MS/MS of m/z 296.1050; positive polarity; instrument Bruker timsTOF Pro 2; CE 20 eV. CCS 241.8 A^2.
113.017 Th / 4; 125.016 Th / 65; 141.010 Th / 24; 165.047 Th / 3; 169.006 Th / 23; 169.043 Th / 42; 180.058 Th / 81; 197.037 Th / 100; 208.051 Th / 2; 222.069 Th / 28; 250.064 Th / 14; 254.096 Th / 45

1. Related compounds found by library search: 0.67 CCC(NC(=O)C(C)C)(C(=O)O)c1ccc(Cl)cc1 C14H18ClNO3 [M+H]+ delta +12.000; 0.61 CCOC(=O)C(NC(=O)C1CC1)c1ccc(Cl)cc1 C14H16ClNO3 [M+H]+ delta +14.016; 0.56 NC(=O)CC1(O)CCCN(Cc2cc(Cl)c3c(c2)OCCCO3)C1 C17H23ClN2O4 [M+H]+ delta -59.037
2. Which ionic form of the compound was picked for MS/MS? [M+H]+
3. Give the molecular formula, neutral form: C15H18ClNO3
4. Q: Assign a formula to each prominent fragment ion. 254.096 C13H17ClNO2+; 197.037 C10H10ClO2+; 180.058 C10H11ClN+; 169.043 C9H10ClO+; 125.016 C7H6Cl+
5. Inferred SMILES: CCOC(=O)C(c1ccc(Cl)cc1)N(C(C)=O)C1CC1
